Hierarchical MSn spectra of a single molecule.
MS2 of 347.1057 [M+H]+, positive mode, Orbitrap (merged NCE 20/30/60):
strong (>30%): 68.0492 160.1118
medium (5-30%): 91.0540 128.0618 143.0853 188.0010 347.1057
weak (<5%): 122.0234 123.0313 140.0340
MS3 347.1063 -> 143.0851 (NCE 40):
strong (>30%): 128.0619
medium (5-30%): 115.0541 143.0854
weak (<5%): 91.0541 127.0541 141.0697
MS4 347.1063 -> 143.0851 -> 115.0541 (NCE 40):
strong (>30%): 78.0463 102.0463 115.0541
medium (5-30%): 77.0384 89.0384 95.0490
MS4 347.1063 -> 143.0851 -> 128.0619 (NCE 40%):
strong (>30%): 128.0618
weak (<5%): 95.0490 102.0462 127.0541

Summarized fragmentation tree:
C17H19N2O4S+ -(C6H8N2O4S)-> C11H11+ -(C2H4)-> C9H7+
C17H19N2O4S+ -(C6H8N2O4S)-> C11H11+ -(CH3)-> C10H8+
formula	C17H18N2O4S
smiles	O=C(O)c1cncc(S(=O)(=O)N2CCC(Cc3ccccc3)C2)c1
